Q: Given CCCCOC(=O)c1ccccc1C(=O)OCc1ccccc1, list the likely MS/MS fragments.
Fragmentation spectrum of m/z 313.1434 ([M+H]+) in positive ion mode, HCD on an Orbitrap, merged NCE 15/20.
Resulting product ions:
91.054	999	C7H7+
149.024	629	C8H5O3+
205.087	22	C12H13O3+
